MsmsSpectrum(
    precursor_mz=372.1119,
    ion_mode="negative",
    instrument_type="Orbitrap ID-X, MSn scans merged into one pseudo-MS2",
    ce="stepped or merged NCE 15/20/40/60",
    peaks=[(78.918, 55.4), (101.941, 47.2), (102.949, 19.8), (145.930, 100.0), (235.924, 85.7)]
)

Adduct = [M+Cl]-
Candidate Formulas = C19H19N3O3 (-0.4 ppm), C9H17F2N9O3 (+0.8 ppm), C12H24F4NO3P (-1.5 ppm), C12H25ClN5O2P (-2.8 ppm); 24 CHNOPSFCl formulas within 5 ppm
Formula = C19H19N3O3
